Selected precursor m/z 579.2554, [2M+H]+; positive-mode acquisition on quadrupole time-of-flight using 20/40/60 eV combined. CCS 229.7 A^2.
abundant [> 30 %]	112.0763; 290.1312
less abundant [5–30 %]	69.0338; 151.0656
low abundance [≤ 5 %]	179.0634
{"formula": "C15H16FN3O2", "fragments": "151.0656 C8H8FN2+; 112.0763 C6H10NO+; 69.0338 C4H5O+", "smiles": "Cc1ccc(-c2noc(C3CC(C)CC(=O)N3)n2)c(F)c1"}
